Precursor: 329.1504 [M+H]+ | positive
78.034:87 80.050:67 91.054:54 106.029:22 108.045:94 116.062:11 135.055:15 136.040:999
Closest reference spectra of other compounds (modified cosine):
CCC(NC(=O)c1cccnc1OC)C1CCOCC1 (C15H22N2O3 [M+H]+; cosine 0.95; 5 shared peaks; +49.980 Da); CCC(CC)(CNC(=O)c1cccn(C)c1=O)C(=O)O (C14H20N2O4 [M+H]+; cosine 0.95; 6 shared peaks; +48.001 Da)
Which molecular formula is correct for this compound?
C18H20N2O4
What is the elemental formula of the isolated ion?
C18H21N2O4+
Write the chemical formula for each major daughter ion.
136.040 C7H6NO2+, 108.045 C6H6NO+, 91.054 C7H7+, 80.050 C5H6N+, 78.034 C5H4N+
What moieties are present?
carboxylic acid, amide, benzene ring, pyridine
Connectivity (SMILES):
CCC(CNC(=O)c1cccn(C)c1=O)(C(=O)O)c1ccccc1
MS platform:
Bruker timsTOF Pro 2
Energy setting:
60 eV
Collision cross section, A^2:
173.3
